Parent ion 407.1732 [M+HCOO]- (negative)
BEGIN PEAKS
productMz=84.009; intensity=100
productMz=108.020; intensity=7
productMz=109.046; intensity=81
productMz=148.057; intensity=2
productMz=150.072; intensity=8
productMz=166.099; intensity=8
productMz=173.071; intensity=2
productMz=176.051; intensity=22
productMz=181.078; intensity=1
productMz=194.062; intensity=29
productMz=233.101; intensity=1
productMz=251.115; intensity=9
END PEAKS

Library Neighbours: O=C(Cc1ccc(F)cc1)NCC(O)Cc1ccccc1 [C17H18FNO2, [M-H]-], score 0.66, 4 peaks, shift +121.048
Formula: C18H23FN4O3
Fragments: 194.062 C10H9FNO2-; 109.046 C7H6F-; 84.009 C3H2NO2-
Groups: alcohol; urea; benzene ring; pyrazole; aryl fluoride
Smiles: O=C(NCC(O)Cc1cccc(F)c1)Nc1cnn(CC2CCCO2)c1
Instrument: Bruker timsTOF Pro 2
Collision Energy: 40 eV
Ccs: 203.6
